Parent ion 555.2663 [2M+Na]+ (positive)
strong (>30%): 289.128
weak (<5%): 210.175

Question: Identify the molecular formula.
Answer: C12H18N4O3
Question: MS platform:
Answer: Bruker timsTOF Pro 2
Question: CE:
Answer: 20/40 eV combined
Question: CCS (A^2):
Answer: 233.3
